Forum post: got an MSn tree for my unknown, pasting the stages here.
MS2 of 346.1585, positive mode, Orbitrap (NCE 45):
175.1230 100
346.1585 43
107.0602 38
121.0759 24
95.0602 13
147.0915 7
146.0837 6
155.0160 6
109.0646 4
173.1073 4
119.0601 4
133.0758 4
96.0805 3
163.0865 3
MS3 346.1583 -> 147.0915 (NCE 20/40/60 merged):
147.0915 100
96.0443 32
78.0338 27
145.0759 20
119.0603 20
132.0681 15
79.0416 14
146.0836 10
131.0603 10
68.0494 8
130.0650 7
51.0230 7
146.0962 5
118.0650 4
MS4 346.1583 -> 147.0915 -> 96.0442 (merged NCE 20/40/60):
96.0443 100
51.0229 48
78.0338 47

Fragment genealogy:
C18H24N3O2S+ -(C9H13NO2S)-> C9H11N2+
1. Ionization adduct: [M+H]+
2. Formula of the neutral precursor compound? C18H23N3O2S
3. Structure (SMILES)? Cc1cccc(S(=O)(=O)NCC2CCN(c3ccccn3)CC2)c1
